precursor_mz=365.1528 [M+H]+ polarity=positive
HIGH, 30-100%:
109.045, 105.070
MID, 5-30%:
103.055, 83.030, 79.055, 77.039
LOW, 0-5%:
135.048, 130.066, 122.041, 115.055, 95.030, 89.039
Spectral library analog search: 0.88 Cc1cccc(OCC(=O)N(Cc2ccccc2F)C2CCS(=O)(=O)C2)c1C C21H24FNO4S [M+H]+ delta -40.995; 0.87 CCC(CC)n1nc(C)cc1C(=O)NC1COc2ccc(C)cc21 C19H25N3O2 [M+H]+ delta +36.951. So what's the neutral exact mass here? 364.1448. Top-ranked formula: C19H17FN6O. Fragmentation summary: 109.045 C7H6F+, 105.070 C8H9+, 103.055 C8H7+. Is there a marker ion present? 109.045 = fluorobenzyl. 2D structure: Cc1ccc(Cc2nnn(Cc3nc(Cc4cccc(F)c4)no3)n2)cc1. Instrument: Bruker timsTOF Pro 2. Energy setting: 60 eV. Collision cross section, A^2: 187.4.
